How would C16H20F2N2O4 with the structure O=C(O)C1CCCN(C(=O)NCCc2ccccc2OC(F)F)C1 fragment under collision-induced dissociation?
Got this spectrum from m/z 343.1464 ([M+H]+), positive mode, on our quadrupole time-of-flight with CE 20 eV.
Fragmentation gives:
**large (>30%)** 343.147 [C16H21F2N2O4+] 325.136 [C16H19F2N2O3+] 156.066 148.076 130.087 [C6H12NO2+]
**medium (5-30%)** 303.135 [C16H19N2O4+] 188.089 [C9H12F2NO+] 168.083 128.071 [C6H10NO2+] 112.077 [C6H10NO+] 84.082 [C5H10N+]
**small (<5%)** 323.140 [C16H20FN2O4+] 305.131 297.142 [C15H19F2N2O2+] 276.124 [C15H18NO4+] 160.078
Ion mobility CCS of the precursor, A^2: 171.2
